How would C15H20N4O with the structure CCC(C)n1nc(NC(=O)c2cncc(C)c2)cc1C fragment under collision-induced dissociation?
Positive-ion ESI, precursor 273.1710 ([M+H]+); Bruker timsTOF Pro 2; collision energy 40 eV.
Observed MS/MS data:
{"data": [[78.0348, 3], [92.0500, 29], [93.0573, 12], [94.0656, 47], [110.0607, 2], [119.0607, 4], [120.0450, 27], [124.0511, 30], [172.0871, 2], [199.0987, 100], [200.0950, 14], [215.0938, 5], [217.1092, 11]]}
CCS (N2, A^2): 169.0
